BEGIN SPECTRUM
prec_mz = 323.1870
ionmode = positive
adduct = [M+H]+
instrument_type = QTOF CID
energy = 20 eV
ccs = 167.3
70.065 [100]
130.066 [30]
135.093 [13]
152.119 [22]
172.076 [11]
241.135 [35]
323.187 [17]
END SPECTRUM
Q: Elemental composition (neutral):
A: C19H22N4O
Q: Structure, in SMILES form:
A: Cn1cc(C2CCCN2C(=O)CCc2c[nH]c3ccccc23)cn1
